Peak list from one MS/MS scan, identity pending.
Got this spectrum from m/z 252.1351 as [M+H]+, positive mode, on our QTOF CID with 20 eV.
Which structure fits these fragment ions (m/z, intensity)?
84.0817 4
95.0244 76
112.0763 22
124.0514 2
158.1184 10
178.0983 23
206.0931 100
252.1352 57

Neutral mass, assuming [M+H]+: 252.1351 - 1.0073 = 251.1278 Da.
Considering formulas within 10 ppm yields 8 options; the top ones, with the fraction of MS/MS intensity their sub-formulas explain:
C10H22NO4P -3.3 ppm, 100%
C12H17N3O3 +3.3 ppm, 100%
C11H22ClNO3 -4.0 ppm, 91%
Tie-break: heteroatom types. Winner C12H17N3O3 (+3.3 ppm, RDBE 6); runner-up C10H22NO4P needs more element kinds.
Explaining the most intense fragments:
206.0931 C10H12N3O2+, loss of ethanol (C2H6O)
178.0983 C9H12N3O+, loss of C3H6O2
158.1184 C8H16NO2+, loss of C4H2N2O
112.0763 C6H10NO+, loss of C6H8N2O2
95.0244 C4H3N2O+, loss of C8H15NO2
84.0817 C5H10N+, loss of C7H8N2O3; tetrahydropyridinium (piperidine type)
Matched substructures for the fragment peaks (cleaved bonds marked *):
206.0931 *C(=O)C1CCCN(C(=O)c2cc[nH]n2)C1
178.0983 *C1CCCN(C(=O)c2cc[nH]n2)C1
158.1184 *N1CCCC(C(=O)OCC)C1
95.0244 *C(=O)c1cc[nH]n1
Which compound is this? ethyl 1-(1H-pyrazole-3-carbonyl)piperidine-3-carboxylate, C12H17N3O3, SMILES CCOC(=O)C1CCCN(C(=O)c2cc[nH]n2)C1.
